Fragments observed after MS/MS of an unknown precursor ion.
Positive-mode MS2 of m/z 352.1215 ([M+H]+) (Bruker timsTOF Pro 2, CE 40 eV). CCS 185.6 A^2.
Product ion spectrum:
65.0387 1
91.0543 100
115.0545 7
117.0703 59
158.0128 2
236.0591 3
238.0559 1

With [M+H]+ as the ion type, we get M = 352.1215 - 1.0073 = 351.1142.
Taking C20H18ClN3O from the 78 candidates at 10 ppm (+1.1 ppm error, RDBE 13).
Fragment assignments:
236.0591 C11H11ClN3O+, loss of C9H8
117.0703 C9H9+, loss of C11H10ClN3O
115.0545 C9H7+, loss of C11H12ClN3O
91.0543 C7H7+, loss of C13H12ClN3O; benzyl/tropylium
Suggested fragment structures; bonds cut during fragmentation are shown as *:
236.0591 *Nc1cnn(Cc2ccccc2)c(=O)c1Cl
117.0703 *C1CCc2ccccc21
115.0545 *C1CCc2ccccc21
91.0543 *Cc1ccccc1
Best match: O=c1c(Cl)c(NC2CCc3ccccc32)cnn1Cc1ccccc1 [C20H18ClN3O]
